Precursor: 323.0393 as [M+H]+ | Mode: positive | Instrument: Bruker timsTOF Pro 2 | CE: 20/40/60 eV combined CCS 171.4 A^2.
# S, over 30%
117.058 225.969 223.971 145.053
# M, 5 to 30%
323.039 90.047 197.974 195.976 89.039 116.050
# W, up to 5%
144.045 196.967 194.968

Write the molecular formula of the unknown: C14H15BrN2O2. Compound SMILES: O=C(NC1C2COCC21)c1cc(Br)cnc1C1CC1.
